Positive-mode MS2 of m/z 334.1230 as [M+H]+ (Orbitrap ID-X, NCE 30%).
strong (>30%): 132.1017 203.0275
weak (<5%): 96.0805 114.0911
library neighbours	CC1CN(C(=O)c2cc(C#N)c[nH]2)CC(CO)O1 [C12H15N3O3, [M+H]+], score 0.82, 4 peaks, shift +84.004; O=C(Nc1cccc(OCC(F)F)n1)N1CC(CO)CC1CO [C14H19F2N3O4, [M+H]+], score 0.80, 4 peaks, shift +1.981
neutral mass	333.1147
formula	C16H19N3O3S
groups	amide, alcohol, aniline nitrogen, benzene ring, pyrrolidine, thiazole
smiles	O=C(c1ncsc1Nc1ccccc1)N1CC(CO)C(CO)C1
